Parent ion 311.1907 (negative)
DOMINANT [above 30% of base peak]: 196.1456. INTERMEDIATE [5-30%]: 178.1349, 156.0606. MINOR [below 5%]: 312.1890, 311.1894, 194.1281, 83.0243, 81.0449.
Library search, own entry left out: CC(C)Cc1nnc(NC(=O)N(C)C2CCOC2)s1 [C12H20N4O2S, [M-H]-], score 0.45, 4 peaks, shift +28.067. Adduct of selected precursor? [M-H]-. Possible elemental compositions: C15H28N4OS (-1.3 ppm), C17H29ClN2O (+3.6 ppm), C15H25FN4O2 (+5.8 ppm), C10H26ClFN8 (+8.6 ppm); 14 CHNOPSFCl formulas within 10 ppm. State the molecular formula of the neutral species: C15H28N4OS. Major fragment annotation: 156.0606 C6H10N3S-. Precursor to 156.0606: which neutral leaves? C9H17NO. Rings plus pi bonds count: 4. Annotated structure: CC1CCN(CC(O)CNc2nc(C(C)(C)C)ns2)CC1. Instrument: Bruker timsTOF Pro 2. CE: 40 eV. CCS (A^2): 186.1.
